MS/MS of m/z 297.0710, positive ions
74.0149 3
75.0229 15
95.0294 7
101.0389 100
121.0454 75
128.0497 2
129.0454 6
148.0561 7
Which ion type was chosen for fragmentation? [M+H]+. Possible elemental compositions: C15H17ClO2S (-0.2 ppm), C13H13FN2O3S (+2.1 ppm), C12H18ClFO3S (-4.0 ppm); 58 CHNOPSFCl formulas within 10 ppm. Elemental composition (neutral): C13H13FN2O3S. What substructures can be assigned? sulfonamide; benzene ring; aryl fluoride. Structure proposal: O=S1(=O)CCCN1Cc1coc(-c2cccc(F)c2)n1. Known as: 2-{[2-(3-fluorophenyl)-1,3-oxazol-4-yl]methyl}-1lambda6,2-thiazolidine-1,1-dione. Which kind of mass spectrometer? Bruker timsTOF Pro 2. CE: 60 eV. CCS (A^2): 161.2.
